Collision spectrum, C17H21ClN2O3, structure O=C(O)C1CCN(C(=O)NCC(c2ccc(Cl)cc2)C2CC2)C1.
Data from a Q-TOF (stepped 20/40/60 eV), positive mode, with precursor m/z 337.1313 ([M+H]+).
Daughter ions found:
ProductMz  height     annotation
68.0495    4          C4H6N+
69.0336    3          C4H5O+
70.0653    25         C4H8N+
96.0449    5          C5H6NO+
98.0604    24         C5H8NO+
114.0554   7          C5H8NO2+
116.0703   23         C5H10NO2+
124.0398   10         C6H6NO2+
125.0156   7          C7H6Cl+
129.0700   7          C10H9+
142.0504   100        C6H8NO3+
144.0935   5          C11H12+
171.0767   25         C7H11N2O3+
179.0626   3          C11H12Cl+
196.0892   5          C11H15ClN+
337.1314   34         C17H22ClN2O3+
